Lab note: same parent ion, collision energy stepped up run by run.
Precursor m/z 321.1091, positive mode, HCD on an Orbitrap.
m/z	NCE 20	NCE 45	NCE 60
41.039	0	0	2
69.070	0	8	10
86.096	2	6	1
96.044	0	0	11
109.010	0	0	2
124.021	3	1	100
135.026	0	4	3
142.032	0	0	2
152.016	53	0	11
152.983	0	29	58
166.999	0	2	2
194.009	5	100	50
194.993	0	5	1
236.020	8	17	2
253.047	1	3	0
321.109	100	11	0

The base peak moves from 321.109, C16H21N2OS2+, at the lowest energy to 124.021, C6H6NS+, at the highest.
adduct: [M+H]+
fragments: 236.020 C11H10NOS2+; 194.009 C9H8NS2+; 152.016 C7H6NOS+; 124.021 C6H6NS+; 96.044 C5H6NO+
formula: C16H20N2OS2
smiles: Cc1nc(-c2cccs2)c(CCC(=O)NC2CCCC2)s1
